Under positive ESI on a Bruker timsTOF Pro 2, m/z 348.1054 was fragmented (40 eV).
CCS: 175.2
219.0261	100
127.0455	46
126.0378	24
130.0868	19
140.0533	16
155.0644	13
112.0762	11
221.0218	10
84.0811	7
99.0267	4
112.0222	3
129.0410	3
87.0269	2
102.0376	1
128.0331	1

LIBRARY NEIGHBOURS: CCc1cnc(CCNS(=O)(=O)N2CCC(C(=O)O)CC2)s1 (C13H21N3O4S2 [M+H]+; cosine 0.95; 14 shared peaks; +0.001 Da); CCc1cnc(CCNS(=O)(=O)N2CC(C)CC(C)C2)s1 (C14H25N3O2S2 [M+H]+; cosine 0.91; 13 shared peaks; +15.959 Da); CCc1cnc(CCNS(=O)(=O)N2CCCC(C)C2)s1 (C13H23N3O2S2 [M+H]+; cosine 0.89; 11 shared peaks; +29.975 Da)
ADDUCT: [M+H]+
NEUTRAL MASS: 347.0973
CANDIDATE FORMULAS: C13H21N3O4S2 (+2.2 ppm), C10H14FN7O6 (-2.4 ppm), C10H20ClF2N5O2S (-3.8 ppm), C13H13F4N5O2 (-7.0 ppm), C8H19F2N7O2S2 (-8.2 ppm); 86 CHNOPSFCl formulas within 10 ppm
FORMULA: C13H21N3O4S2
SMILES: CCc1cnc(CCNS(=O)(=O)N2CCCC(C(=O)O)C2)s1
NAME: 1-{[2-(5-ethyl-1,3-thiazol-2-yl)ethyl]sulfamoyl}piperidine-3-carboxylic acid
